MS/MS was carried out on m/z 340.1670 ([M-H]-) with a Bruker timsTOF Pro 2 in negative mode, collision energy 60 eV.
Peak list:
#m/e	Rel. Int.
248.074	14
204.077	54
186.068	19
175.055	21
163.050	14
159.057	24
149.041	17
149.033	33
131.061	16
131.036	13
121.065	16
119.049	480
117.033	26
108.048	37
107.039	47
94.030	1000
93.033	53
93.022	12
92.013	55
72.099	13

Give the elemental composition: C19H23N3O3. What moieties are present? amide; methoxy; tertiary amine; benzene ring; pyridine; piperazine. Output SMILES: C1CN(C(=O)c2cccc(=O)[nH]2)CCN1C(C)c1ccccc1OC.
